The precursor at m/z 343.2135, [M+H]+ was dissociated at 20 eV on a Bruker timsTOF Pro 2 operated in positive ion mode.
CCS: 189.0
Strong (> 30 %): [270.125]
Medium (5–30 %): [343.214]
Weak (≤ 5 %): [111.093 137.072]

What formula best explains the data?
C19H26N4O2
What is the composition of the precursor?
C19H27N4O2+
For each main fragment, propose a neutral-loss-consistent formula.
270.125 C15H16N3O2+, 137.072 C7H9N2O+, 111.093 C6H11N2+
Substructures:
amide, benzene ring, pyrazole
Structure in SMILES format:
Cc1ccc(NC(=O)c2c(C)nn(C)c2C)cc1C(=O)N(C)C(C)C
